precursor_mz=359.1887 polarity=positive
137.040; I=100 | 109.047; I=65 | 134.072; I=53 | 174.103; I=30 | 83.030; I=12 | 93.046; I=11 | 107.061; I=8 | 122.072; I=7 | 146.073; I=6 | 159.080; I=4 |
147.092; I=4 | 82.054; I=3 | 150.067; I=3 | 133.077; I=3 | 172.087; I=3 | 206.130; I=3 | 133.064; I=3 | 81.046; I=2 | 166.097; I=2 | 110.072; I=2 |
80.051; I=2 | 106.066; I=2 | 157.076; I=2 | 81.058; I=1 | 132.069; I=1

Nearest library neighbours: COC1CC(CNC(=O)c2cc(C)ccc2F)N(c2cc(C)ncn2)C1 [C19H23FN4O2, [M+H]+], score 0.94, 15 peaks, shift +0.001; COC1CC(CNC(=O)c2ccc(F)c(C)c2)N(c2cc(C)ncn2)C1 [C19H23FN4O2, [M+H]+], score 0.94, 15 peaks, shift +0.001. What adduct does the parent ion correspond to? [M+H]+. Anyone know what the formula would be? C19H23FN4O2. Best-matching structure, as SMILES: Cc1cc(N2CC(OC)CC2CNC(=O)c2cccc(C)c2F)ncn1. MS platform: Bruker timsTOF Pro 2. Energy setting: 60 eV. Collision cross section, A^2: 186.0.
